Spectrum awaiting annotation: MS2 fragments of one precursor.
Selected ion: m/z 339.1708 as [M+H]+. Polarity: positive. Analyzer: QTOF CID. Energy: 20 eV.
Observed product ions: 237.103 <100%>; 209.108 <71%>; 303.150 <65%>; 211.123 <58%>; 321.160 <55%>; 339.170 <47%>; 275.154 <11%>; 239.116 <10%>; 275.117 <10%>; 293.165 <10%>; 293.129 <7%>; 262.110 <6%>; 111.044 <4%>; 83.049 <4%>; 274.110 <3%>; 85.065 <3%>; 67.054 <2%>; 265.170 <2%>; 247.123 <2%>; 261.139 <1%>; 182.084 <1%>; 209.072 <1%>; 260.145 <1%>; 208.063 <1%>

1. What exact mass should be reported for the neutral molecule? 338.1630
2. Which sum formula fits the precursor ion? C20H23N2O3+
3. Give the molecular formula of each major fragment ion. 321.160 C20H21N2O2+; 303.150 C20H19N2O+; 275.154 C19H19N2+; 275.117 C18H15N2O+; 239.116 C15H15N2O+; 237.103 C15H13N2O+; 211.123 C14H15N2+; 209.108 C14H13N2+
4. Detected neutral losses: H2O (water) to 321.160; H4O2 (two waters) to 303.150
5. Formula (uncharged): C20H22N2O3
6. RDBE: 11
7. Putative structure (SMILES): CCn1c2ccccc2c2cc(NC(=O)C(O)C3(O)CCC3)ccc21
